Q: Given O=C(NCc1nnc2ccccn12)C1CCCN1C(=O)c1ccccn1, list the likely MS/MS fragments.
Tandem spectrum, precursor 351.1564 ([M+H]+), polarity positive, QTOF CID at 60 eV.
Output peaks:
78.0338 100
106.0289 24
120.0561 3
132.0561 21
175.0873 6
